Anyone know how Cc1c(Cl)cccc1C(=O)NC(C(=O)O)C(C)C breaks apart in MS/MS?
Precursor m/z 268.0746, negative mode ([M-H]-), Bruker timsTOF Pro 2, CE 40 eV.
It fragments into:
188.107   100
179.015   52
119.050   44
125.017   39
145.054   36
144.046   26
71.050   9
172.076   6
91.056   5
CCS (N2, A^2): 164.8
